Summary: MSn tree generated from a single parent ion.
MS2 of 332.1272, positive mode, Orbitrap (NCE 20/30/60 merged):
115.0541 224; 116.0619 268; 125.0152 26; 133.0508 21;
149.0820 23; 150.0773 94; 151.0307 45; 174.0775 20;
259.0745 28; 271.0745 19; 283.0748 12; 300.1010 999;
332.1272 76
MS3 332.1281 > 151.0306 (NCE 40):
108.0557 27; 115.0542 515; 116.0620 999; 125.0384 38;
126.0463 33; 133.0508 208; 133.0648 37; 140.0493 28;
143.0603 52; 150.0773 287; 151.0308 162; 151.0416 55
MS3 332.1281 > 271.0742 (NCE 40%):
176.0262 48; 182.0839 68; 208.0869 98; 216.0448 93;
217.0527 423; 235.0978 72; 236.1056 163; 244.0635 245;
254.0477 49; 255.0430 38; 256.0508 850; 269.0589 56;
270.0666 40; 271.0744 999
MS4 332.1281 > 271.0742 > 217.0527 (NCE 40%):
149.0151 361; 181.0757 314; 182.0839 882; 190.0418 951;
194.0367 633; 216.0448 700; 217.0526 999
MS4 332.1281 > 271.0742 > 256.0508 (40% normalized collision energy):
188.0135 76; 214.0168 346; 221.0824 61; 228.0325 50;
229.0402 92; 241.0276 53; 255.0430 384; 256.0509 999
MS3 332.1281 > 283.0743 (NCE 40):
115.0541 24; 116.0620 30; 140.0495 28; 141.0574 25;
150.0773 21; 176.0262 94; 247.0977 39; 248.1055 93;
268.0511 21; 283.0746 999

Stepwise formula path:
C16H19ClN5O+ -(C7H11N5O)-> C9H8Cl+
C16H19ClN5O+ -(C2H7NO)-> C14H12ClN4+ -(C2H2N2)-> C12H10ClN2+
C16H19ClN5O+ -(C2H7NO)-> C14H12ClN4+ -(CH3)-> C13H9ClN4+
C16H19ClN5O+ -(CH7NO)-> C15H12ClN4+
Adduct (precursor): [M+H]+
From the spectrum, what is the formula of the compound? C16H18ClN5O
Identify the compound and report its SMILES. O(C)C(C)(CNc1ncnc2c1cnn2C)c1cccc(Cl)c1
